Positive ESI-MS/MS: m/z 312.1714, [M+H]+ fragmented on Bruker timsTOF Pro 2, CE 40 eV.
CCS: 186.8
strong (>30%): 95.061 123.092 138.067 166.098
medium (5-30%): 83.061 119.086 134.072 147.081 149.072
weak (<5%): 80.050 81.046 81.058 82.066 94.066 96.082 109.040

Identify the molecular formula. C18H21N3O2
Which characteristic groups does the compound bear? amide, benzene ring, pyrazole
Structure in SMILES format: Cc1ccc2c(c1C)OCC2NC(=O)c1cc(C2CC2)nn1C
